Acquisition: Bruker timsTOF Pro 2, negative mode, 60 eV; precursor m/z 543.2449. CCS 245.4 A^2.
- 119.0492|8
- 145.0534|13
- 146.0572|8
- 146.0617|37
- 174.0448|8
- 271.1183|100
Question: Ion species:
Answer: [2M-H]-
Question: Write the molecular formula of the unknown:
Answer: C14H16N4O2
Question: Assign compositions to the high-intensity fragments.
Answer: 271.1183 C14H15N4O2-, 146.0617 C9H8NO-, 145.0534 C7H5N4-, 119.0492 C8H7O-
Question: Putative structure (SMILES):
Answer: c12cc(O)ccc1CCN(C(=O)c1cnnn1CC)C2
Question: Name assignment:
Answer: 2-(1-ethyl-1H-1,2,3-triazole-5-carbonyl)-1,2,3,4-tetrahydroisoquinolin-7-ol
